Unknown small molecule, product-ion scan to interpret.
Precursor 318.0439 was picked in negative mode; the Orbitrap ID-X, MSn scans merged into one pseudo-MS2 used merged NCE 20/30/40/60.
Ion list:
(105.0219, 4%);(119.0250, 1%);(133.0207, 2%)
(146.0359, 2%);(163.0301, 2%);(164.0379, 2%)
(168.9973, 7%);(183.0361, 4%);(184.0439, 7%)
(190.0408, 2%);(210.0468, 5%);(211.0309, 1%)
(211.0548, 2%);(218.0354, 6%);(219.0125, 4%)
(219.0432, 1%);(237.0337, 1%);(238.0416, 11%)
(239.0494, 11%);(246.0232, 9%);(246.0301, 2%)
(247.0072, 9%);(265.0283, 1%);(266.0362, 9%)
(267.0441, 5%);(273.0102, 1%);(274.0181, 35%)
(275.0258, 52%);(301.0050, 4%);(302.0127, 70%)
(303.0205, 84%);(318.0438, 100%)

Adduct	[M-H]-
Formula	C15H11ClFN3O2
Smiles	COc1cc2ncnc(Nc3ccc(F)c(Cl)c3)c2cc1O
